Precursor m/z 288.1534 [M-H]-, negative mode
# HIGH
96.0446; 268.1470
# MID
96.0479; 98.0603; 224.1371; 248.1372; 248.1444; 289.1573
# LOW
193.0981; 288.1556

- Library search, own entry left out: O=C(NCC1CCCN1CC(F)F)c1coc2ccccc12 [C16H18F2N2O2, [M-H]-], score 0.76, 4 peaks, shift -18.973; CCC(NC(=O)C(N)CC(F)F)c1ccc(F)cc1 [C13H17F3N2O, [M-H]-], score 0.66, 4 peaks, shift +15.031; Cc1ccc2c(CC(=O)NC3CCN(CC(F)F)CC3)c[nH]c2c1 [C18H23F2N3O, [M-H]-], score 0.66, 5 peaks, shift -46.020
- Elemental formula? C13H21F2N3O2
- Key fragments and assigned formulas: 268.1470 C13H19FN3O2-, 193.0981 C10H13N2O2-, 98.0603 C5H8NO-, 96.0446 C5H6NO-
- Neutral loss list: FH (hydrogen fluoride) to 268.1470
- Inferred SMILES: O=C1CCCC(C(=O)NC2CCN(CC(F)F)CC2)N1
- MS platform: Bruker timsTOF Pro 2
- Collision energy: 40 eV
- CCS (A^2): 171.1
